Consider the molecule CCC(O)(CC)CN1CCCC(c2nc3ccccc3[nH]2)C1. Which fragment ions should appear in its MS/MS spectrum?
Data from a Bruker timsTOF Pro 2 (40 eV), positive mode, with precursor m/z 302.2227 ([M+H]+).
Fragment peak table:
# LARGE (30-100%)
126.128,145.077,173.108
# MEDIUM (5-30%)
96.081,114.128,133.077,137.120,144.139,152.144,166.160,171.092,185.107,200.119,202.134,284.212
# SMALL (0-5%)
122.097
Collision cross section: 172.4
